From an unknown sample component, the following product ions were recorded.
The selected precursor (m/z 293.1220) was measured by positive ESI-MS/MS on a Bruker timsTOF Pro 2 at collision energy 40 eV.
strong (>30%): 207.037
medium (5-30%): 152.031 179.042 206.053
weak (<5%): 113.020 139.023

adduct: [M+H]+
neutral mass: 292.1136
fragments: 207.037 C10H5F2N2O+, 206.053 C10H6F2N3+, 179.042 C9H5F2N2+
formula: C14H14F2N4O
rdbe: 9
smiles: O=C(c1ccn(-c2c(F)cccc2F)n1)N1CCNCC1
name: 1-[1-(2,6-difluorophenyl)-1H-pyrazole-3-carbonyl]piperazine
